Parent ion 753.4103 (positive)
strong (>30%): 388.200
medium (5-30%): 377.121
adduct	[2M+Na]+
formula	C22H27N3O2
fragments	388.200 C22H27N3NaO2+
instrument	Bruker timsTOF Pro 2
collision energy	40 eV
ccs	272.4
